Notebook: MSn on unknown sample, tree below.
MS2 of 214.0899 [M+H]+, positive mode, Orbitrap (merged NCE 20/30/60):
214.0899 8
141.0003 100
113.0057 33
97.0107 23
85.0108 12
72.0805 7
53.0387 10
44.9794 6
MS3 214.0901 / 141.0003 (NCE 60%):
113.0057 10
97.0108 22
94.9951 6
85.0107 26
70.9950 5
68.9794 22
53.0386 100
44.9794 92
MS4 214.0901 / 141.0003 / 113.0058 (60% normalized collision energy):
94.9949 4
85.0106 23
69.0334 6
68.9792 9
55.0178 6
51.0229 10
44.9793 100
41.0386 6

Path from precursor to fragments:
C10H16NO2S+, minus C4H11N gives C6H5O2S+, minus CO gives C5H5OS+
{"formula": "C10H15NO2S", "name": "5-[(diethylamino)methyl]thiophene-2-carboxylic acid", "smiles": "CCN(CC)Cc1ccc(C(=O)O)s1"}
